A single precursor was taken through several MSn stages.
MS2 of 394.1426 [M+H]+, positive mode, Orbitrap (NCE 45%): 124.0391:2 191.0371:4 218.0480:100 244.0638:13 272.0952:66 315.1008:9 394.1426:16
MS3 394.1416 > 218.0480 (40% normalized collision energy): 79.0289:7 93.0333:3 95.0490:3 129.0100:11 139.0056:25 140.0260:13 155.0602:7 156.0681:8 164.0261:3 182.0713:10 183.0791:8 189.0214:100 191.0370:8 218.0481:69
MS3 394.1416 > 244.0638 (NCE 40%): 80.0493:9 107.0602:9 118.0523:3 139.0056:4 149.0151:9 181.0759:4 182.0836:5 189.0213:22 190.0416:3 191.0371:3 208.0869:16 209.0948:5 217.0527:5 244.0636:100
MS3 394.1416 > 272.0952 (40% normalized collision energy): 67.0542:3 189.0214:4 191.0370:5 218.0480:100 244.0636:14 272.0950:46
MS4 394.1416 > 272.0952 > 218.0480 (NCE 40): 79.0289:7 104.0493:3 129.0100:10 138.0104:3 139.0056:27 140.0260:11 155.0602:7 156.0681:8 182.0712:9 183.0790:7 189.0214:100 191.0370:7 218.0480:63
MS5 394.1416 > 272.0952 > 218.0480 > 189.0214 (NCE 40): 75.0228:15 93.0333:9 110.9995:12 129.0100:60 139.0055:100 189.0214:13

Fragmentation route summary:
C21H21ClN5O+ -(C10H12N2O)-> C11H9ClN3+
C21H21ClN5O+ -(C8H10N2O)-> C13H11ClN3+
C21H21ClN5O+ -(C6H6N2O)-> C15H15ClN3+ -(C4H6)-> C11H9ClN3+ -(CH3N)-> C10H6ClN2+
1. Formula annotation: C21H20ClN5O
2. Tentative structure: C1CC(NC(=O)c2ccccn2)CCN1c1ccc(-c2ccccc2Cl)nn1
